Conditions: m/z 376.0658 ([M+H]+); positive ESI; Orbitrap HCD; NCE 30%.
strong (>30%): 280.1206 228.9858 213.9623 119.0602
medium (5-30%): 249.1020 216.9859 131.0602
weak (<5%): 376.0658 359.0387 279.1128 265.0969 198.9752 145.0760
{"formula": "C17H18BrN3O2", "smiles": "COc1cc(Br)cc(CNCc2nc3ccccc3[nH]2)c1OC"}
